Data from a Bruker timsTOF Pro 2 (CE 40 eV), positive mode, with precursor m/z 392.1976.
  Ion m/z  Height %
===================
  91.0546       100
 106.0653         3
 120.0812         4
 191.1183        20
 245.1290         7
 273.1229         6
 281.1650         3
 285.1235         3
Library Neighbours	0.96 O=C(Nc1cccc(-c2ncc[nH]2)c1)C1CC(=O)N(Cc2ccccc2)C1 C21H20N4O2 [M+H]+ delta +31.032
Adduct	[M+H]+
Formula	C23H25N3O3
Fragments	245.1290 C14H17N2O2+; 191.1183 C11H15N2O+; 91.0546 C7H7+
Smiles	Cc1cc(NC(=O)C2CC(=O)N(Cc3ccccc3)C2)ccc1N1CCCC1=O
